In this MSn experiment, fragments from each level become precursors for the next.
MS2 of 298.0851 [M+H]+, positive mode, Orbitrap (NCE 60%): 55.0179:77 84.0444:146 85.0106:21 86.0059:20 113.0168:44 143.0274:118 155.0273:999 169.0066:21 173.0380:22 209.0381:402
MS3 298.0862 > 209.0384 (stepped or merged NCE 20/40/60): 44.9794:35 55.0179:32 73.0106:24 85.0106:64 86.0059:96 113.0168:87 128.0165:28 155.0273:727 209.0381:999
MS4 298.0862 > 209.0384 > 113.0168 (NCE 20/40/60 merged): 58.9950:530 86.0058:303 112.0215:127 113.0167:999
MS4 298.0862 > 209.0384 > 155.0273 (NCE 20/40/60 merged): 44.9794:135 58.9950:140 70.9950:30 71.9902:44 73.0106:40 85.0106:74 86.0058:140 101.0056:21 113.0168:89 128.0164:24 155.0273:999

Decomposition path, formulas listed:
C12H16N3O4S+ -(C3H7NO2)-> C9H9N2O2S+ -(C5H4O2)-> C4H5N2S+
C12H16N3O4S+ -(C3H7NO2)-> C9H9N2O2S+ -(C3H2O)-> C6H7N2OS+
Give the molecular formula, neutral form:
C12H15N3O4S
Deduced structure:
CC(=O)N1CC(C(=O)Nc2ncc(C3(O)COC3)s2)C1
